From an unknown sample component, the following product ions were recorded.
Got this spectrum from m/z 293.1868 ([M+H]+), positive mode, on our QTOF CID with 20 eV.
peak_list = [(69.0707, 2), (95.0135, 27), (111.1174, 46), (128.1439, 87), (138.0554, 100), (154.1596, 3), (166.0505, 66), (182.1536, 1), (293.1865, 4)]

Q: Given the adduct [M+H]+, what is the neutral mass? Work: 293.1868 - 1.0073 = 292.1795 Da.
14 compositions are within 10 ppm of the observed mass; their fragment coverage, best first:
C16H24N2O3 +2.8 ppm, 91%
C14H26F2N2S +3.6 ppm, 61%
C11H25ClN6O +5.8 ppm, 49%
C10H25N6O2P +6.4 ppm, 49%
m/z 138.0554 -> C7H8NO2+ (from C16H24N2O3); no match within C14H26F2N2S.
The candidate C16H24N2O3 wins on explained fragment intensity; error +2.8 ppm, RDBE 6.
Peak-by-peak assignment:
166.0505 C8H8NO3+, loss of C8H17N
154.1596 C10H20N+, loss of C6H5NO3
138.0554 C7H8NO2+, loss of C9H17NO
128.1439 C8H18N+, loss of C8H7NO3
111.1174 C8H15+, loss of C8H10N2O3
95.0135 C5H3O2+, loss of C11H22N2O
Conclusion: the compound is CC(NC(=O)c1ccoc1)C(=O)NC1CCCCCCC1, formula C16H24N2O3.
